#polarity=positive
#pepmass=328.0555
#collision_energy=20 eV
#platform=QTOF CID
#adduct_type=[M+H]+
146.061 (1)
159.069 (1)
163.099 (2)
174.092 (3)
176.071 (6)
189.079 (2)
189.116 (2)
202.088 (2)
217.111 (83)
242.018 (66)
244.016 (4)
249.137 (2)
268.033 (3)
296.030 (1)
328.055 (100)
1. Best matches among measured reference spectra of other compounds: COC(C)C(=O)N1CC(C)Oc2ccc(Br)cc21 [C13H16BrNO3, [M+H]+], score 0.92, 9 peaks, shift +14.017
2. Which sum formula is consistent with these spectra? C14H18BrNO3
3. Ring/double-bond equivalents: 6
4. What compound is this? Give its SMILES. COC(C)C(=O)N1CC(C)(C)Oc2cc(Br)ccc21
